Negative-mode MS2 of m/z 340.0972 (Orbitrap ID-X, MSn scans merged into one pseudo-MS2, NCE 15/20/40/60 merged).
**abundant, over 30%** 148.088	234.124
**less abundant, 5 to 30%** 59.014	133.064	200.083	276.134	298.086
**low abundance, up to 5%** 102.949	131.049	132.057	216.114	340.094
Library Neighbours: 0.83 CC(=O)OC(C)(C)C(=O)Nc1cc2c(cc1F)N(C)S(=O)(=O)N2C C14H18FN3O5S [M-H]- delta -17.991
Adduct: [M-H]-
Formula: C14H19N3O5S
Fragments: 298.086 C12H16N3O4S-; 276.134 C14H18N3O3-; 234.124 C12H16N3O2-; 148.088 C8H10N3-; 59.014 C2H3O2-
Diagnostic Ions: 59.014 = acetate or sugar cross-ring ion
Smiles: CC(=O)OC(C)(C)C(=O)Nc1ccc2c(c1)N(C)S(=O)(=O)N2C
